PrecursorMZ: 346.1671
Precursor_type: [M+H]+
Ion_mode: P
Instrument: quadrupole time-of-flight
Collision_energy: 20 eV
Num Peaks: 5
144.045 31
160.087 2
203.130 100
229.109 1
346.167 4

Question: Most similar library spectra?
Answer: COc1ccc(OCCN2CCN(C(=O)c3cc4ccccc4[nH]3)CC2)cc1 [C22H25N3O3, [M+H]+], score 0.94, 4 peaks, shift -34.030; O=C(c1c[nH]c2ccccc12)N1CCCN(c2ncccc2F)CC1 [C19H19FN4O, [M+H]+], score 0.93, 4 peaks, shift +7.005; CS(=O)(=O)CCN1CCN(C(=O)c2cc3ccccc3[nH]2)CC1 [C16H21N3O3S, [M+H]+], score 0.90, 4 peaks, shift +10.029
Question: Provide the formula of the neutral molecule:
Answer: C20H19N5O
Question: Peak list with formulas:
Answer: 203.130 C11H15N4+; 144.045 C9H6NO+
Question: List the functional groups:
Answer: amide; nitrile; benzene ring; pyridine; indole
Question: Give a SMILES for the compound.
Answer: N#Cc1cccnc1N1CCCN(C(=O)c2c[nH]c3ccccc23)CC1
